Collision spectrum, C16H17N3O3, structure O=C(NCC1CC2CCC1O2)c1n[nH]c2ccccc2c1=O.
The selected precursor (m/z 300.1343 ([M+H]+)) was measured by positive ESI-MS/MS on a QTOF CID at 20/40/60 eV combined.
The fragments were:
90.035 : 0.28
93.070 : 0.14 C7H9+
117.046 : 0.16 C7H5N2+
145.040 : 0.70 C8H5N2O+
173.035 : 0.69 C9H5N2O2+
190.062 : 0.28 C9H8N3O2+
282.123 : 0.14 C16H16N3O2+
300.135 : 1.00 C16H18N3O3+
CCS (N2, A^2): 168.6
